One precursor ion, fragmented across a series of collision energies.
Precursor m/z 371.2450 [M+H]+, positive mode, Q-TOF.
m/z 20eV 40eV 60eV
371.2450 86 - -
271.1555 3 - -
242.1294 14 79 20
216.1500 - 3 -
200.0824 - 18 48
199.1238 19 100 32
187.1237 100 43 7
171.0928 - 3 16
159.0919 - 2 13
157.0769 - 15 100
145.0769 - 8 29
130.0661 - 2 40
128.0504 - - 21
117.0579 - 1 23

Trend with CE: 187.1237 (C12H15N2+) dominant early, 157.0769 (C10H9N2+) dominant late.
Question: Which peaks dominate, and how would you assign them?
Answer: 242.1294 C14H16N3O+, 200.0824 C11H10N3O+, 199.1238 C13H15N2+, 187.1237 C12H15N2+, 171.0928 C11H11N2+, 159.0919 C10H11N2+, 157.0769 C10H9N2+, 145.0769 C9H9N2+
Question: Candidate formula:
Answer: C21H30N4O2
Question: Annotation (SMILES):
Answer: CC(C)c1nn(-c2ccccc2)cc1CNC(=O)NCC1CCOC1(C)C
